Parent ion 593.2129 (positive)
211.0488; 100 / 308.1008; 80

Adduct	[2M+Na]+
Formula	C15H15N3O3
Name	2-[N-cyclopropyl-1-(5-phenyl-1H-pyrazol-3-yl)formamido]acetic acid
Smiles	O=C(O)CN(C(=O)c1cc(-c2ccccc2)[nH]n1)C1CC1
Instrument	Bruker timsTOF Pro 2
Collision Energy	40 eV
Ccs	229.4
